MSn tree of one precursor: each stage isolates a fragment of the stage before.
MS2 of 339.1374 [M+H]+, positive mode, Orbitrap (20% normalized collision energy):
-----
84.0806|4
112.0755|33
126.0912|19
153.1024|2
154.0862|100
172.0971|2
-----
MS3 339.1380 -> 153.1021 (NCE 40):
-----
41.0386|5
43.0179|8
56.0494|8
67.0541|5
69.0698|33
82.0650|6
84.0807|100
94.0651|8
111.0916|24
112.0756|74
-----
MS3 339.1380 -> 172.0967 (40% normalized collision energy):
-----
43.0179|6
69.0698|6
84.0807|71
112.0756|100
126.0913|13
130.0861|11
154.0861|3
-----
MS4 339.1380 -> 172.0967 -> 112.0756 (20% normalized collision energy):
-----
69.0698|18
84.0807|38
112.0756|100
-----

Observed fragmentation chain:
C16H23N2O4S+ -(C8H10O3S)-> C8H13N2O+
Suggest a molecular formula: C16H22N2O4S. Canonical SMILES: CC(=O)N1CCCC(C(=O)NS(=O)(=O)c2ccc(C)c(C)c2)C1.
